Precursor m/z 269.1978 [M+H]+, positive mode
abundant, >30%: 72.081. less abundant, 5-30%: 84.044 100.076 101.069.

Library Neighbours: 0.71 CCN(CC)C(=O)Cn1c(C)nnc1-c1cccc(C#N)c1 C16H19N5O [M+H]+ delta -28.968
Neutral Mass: 268.1899
Formula: C13H24N4O2
Smiles: n1nc(C(C)(C)C)oc1CN(C)CC(=O)NC(C)C
Instrument: Bruker timsTOF Pro 2
Collision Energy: 60 eV
Ccs: 170.8
